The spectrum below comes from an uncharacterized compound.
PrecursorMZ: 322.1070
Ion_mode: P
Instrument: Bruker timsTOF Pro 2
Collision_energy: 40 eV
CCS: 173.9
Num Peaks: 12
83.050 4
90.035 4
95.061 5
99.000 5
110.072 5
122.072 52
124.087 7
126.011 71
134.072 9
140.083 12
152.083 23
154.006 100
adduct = [M+H]+
formula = C14H16ClN5O2
groups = amide; pyridine; aryl chloride
smiles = Cc1c(Cl)cncc1C(=O)NCC1CCOC1c1ncn[nH]1
